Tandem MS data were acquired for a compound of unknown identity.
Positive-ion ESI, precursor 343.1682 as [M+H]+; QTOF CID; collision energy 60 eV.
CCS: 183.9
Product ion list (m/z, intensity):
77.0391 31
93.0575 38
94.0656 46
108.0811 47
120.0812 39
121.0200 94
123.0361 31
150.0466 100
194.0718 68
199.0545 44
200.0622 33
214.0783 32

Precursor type [M+H]+; M(neutral) = 343.1682 - 1.0073 = 342.1609 Da.
Formula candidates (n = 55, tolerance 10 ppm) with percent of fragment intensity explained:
C16H26N2O4S -1.2 ppm, 83%
C17H19FN6O +1.4 ppm, 93%
C14H20F2N6O2 -1.9 ppm, 78%
C15H24FN4O2P -3.4 ppm, 78%
C20H18N6 +4.8 ppm, 79%
Formula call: C17H19FN6O | +1.4 ppm | RDBE 11
Working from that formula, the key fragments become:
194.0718 C12H8N3+, loss of C5H12FN3O
150.0466 C7H5FN3+, loss of C10H15N3O
121.0200 C6H2FN2+, loss of C11H18N4O
108.0811 C7H10N+, loss of C10H10FN5O
94.0656 C6H8N+, loss of C11H12FN5O
Rough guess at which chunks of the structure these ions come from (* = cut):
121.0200 *c1ncc(C#N)cc1F
Compound: Cc1noc(C23CCN(C)CC2CN(c2ncc(C#N)cc2F)C3)n1; Formula: C17H19FN6O
